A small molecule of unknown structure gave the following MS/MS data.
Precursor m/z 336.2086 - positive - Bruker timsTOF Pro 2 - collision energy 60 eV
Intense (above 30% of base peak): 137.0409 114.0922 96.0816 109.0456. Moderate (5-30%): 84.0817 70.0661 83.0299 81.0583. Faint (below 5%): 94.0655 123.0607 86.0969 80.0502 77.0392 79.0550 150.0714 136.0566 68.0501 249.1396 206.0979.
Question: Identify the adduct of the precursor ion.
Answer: [M+H]+
Question: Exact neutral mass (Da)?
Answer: 335.2009
Question: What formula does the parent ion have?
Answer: C18H27FN3O2+
Question: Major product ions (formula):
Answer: 137.0409 C8H6FO+, 114.0922 C6H12NO+, 109.0456 C7H6F+, 96.0816 C6H10N+, 84.0817 C5H10N+
Question: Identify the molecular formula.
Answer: C18H26FN3O2
Question: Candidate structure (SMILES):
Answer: Cc1ccc(F)c(C(=O)NC2CCN(CCN3CCOCC3)C2)c1
